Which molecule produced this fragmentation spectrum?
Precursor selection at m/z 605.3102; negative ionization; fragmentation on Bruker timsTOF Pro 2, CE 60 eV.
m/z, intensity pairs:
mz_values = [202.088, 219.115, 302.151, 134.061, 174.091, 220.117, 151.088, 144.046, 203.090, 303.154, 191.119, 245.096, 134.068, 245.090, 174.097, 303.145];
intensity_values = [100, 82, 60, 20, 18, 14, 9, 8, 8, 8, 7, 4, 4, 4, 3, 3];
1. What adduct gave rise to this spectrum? [2M-H]-
2. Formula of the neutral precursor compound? C16H21N3O3
3. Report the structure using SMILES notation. C=CCNC(=O)NC(C)c1ccc2c(c1)OC(CC)C(=O)N2
4. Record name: 1-[1-(2-ethyl-3-oxo-3,4-dihydro-2H-1,4-benzoxazin-7-yl)ethyl]-3-(prop-2-en-1-yl)urea
